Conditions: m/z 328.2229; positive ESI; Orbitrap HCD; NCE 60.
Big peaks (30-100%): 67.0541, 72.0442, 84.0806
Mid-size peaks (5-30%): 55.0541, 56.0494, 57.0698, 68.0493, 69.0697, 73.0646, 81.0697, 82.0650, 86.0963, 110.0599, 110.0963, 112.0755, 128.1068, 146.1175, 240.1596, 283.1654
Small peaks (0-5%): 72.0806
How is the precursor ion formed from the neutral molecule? [M+H]+. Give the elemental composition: C16H29N3O4. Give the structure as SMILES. CN(C)C(=O)N1CCC(C(=O)N2CC(CO)OC(C)(C)C2)CC1.
